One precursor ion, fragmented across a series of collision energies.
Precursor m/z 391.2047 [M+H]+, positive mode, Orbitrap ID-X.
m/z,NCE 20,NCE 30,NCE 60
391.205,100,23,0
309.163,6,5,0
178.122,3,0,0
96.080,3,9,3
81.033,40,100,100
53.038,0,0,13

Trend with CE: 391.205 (C21H31N2O3S+) dominant early, 81.033 (C5H5O+) dominant late.
- For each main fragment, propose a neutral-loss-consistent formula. 81.033 C5H5O+, 53.038 C4H5+
- Formula: C21H30N2O3S
- Any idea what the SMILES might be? Cc1cc(C)c(C)c(S(=O)(=O)NCC2CCN(Cc3ccco3)CC2)c1C
